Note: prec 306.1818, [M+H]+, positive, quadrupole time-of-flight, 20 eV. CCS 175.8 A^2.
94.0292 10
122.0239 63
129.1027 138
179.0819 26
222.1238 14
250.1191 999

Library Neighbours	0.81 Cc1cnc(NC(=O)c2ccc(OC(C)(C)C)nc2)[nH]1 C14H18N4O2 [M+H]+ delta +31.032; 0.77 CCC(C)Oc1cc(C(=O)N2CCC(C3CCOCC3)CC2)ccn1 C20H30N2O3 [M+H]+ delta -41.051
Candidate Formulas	C16H23N3O3 (+1.9 ppm), C16H26ClF2N (+7.7 ppm), C14H22F3N3O (+9.9 ppm), C11H21F2N7O (-10.0 ppm); 16 CHNOPSFCl formulas within 10 ppm
Formula	C16H23N3O3
Fragments	250.1191 C12H16N3O3+, 129.1027 C6H13N2O+, 122.0239 C6H4NO2+
Smiles	CC1CN(C)C(=O)CN1C(=O)c1ccc(OC(C)(C)C)cn1
